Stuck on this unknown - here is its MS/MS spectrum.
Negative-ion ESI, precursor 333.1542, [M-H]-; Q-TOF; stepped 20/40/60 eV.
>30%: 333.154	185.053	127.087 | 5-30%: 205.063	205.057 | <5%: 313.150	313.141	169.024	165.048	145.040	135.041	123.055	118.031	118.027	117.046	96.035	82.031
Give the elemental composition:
C14H21F3N4O2
Compound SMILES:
CCN1CCN(C(=O)NCC23CNCC2(C(F)(F)F)C3)CC1=O
